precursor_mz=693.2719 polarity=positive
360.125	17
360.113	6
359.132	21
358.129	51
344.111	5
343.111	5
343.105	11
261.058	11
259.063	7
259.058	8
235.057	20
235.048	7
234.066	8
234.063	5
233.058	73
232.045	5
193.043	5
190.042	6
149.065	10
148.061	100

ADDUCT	[2M+Na]+
FORMULA	C17H22ClN3O2
FRAGMENTS	358.129 C17H22ClN3NaO2+, 193.043 C11H10ClO+, 190.042 C11H9ClN+
SMILES	Cc1nn(C)c(C)c1OCC(=O)N(C)C(C)c1ccc(Cl)cc1
INSTRUMENT	Bruker timsTOF Pro 2
COLLISION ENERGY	60 eV
CCS	270.6
